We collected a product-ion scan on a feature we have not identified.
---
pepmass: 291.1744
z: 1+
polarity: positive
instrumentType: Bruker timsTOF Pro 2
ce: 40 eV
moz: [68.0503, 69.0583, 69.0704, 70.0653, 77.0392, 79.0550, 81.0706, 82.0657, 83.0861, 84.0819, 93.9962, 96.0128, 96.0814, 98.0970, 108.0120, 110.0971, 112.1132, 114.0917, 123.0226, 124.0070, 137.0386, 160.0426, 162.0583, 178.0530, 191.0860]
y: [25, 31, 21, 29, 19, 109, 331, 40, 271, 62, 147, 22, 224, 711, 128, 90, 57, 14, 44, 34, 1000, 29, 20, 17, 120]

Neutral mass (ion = [M+H]+): 291.1744 - 1.0073 = 290.1671 Da.
Mass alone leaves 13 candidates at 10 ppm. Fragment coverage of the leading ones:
C13H24ClFN4 -0.8 ppm, 57%
C11H20F2N6O +1.6 ppm, 95%
C13H26N2O3S +2.4 ppm, 99%
C14H19FN6 +5.5 ppm, 66%
C11H23FN6S -6.1 ppm, 57%
The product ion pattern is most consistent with C13H26N2O3S (mass error +2.4 ppm, RDBE 2).
Main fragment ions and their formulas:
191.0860 C7H15N2O2S+, loss of C6H12O
108.0120 C2H6NO2S+, loss of C11H21NO
98.0970 C6H12N+, loss of C7H15NO3S
96.0814 C6H10N+, loss of C7H17NO3S
93.9962 CH4NO2S+, loss of C12H23NO
83.0861 C6H11+, loss of C7H16N2O3S
81.0706 C6H9+, loss of C7H18N2O3S
Structural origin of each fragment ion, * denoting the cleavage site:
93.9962 *N(C)S(*)(=O)=O
83.0861 *C1CCCCC1
81.0706 *C1CCCCC1
Here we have N-cyclohexyl-4-hydroxy-N-methylazepane-1-sulfonamide, C13H26N2O3S, whose SMILES is C1CCC(N(C)S(=O)(=O)N2CCCC(O)CC2)CC1.
